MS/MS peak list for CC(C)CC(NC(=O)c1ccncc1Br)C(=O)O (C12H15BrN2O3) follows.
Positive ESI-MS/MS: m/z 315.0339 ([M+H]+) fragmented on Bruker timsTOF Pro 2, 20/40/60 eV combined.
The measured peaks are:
78.035 14 C5H4N+
79.042 16 C5H5N+
119.061 16
156.953 45 C5H4BrN+
157.960 36 C5H5BrN+
161.108 30 C10H13N2+
269.029 51 C11H14BrN2O+
315.035 100 C12H16BrN2O3+
